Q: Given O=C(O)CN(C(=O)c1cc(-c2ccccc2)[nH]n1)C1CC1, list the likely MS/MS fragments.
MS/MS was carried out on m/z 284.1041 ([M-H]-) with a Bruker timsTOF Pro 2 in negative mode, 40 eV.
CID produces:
>30%: 143.0612
5-30%: 80.0505 81.0458 170.0487 181.0769 183.0928 185.0720
<5%: 240.1140
